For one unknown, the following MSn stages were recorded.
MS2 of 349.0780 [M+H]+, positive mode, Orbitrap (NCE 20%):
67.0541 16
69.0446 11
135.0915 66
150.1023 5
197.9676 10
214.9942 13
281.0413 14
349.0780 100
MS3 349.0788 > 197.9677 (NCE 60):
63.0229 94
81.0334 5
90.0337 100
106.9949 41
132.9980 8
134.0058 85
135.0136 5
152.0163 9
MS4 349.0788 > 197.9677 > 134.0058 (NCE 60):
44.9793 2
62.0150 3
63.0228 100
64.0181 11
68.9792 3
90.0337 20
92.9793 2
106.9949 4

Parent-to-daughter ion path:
C15H17N4O2S2+ -(C8H13N3)-> C7H4NO2S2+ -(O2S)-> C7H4NS+
formula: C15H16N4O2S2
smiles: O=S(=O)(NC1CC(Cn2cccn2)C1)c1cnc2ccsc2c1
